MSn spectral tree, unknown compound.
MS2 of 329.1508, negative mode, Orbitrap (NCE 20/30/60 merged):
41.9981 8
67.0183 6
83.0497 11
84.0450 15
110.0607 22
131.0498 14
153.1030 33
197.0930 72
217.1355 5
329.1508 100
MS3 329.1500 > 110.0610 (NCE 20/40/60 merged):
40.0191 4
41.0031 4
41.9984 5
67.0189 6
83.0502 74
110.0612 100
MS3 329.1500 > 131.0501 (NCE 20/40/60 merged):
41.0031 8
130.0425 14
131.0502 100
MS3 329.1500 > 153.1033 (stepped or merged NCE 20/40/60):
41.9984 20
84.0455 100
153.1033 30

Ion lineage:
C18H21N2O4- -(C12H13NO3)-> C6H8NO-
C18H21N2O4- -(C9H14N2O3)-> C9H7O-
C18H21N2O4- -(C10H8O3)-> C8H13N2O-
Question: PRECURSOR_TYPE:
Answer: [M-H]-
Question: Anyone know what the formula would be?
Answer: C18H22N2O4
Question: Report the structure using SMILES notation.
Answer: Cc1ccc(CC(=O)N2CCN(C(=O)C3CC3C(=O)O)CC2)cc1
